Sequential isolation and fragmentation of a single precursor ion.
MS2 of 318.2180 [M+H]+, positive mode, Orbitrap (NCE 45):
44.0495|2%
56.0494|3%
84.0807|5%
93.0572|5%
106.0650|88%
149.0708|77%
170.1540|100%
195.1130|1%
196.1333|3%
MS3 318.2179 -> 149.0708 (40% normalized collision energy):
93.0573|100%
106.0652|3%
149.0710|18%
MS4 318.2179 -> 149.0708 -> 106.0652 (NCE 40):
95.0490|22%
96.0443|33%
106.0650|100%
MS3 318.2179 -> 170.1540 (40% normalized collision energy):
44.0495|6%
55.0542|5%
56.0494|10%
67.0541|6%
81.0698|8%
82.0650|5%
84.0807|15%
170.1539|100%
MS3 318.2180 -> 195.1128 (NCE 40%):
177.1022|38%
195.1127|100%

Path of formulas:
C18H28N3O2+ -(C10H19NO)-> C8H9N2O+ -(CHNO)-> C7H8N+
C18H28N3O2+ -(C8H8N2O)-> C10H20NO+
C18H28N3O2+ -(C8H13N)-> C10H15N2O2+
1. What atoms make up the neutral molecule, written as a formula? C18H27N3O2
2. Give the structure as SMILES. O=C(NCCc1cccnc1)N1CCC(C2CCOCC2)CC1
